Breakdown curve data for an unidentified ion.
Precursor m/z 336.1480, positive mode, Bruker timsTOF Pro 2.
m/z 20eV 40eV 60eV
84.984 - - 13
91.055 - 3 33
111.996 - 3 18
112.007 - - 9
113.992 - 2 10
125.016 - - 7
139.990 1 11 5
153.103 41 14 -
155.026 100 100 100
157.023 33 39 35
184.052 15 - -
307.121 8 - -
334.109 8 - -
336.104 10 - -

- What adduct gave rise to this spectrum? [M+H]+
- Which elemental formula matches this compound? C17H22ClN3O2
- Structure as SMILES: COc1ccc(CNCC2CCOC2c2cnn(C)c2)c(Cl)c1
